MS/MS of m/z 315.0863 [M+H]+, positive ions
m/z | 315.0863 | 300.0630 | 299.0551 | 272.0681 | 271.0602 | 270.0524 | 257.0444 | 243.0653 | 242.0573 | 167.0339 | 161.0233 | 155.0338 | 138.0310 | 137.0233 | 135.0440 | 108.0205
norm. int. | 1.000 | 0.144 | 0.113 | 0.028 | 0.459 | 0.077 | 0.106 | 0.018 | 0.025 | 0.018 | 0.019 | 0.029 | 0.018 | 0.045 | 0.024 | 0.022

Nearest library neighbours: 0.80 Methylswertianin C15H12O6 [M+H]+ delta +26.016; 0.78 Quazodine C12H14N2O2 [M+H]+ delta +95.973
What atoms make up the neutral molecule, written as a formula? C17H14O6
Putative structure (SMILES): COc1cc(OC)c2c(=O)cc(-c3ccc(O)c(O)c3)oc2c1
Compound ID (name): 5,7-Dimethoxyluteolin
MS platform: Orbitrap ID-X
Which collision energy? NCE 20/60 merged
